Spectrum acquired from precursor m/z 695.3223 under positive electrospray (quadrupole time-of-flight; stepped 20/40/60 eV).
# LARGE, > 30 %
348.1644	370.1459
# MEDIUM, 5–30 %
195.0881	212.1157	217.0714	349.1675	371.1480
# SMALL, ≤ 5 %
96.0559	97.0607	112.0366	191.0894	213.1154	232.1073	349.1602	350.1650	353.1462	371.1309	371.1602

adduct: [2M+H]+
formula: C14H20F3N5O2
fragments: 348.1644 C14H21F3N5O2+; 195.0881 C8H11N4O2+
smiles: CN(C)C(=O)Cn1ccc(NC(=O)NC(C)(C2CC2)C(F)(F)F)n1
